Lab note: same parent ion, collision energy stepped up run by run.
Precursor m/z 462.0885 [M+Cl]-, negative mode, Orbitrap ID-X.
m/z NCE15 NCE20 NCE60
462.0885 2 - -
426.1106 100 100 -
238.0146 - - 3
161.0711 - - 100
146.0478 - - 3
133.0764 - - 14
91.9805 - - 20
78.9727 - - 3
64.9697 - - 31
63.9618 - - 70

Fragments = 426.1106 C19H19F3N3O3S-, 133.0764 C8H9N2-, 91.9805 CH2NO2S-, 64.9697 HO2S-, 63.9618 O2S-
Formula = C19H20F3N3O3S
Smiles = Cc1nn(CCNS(=O)(=O)Cc2ccc(C(F)(F)F)cc2)c(C)c1-c1ccco1
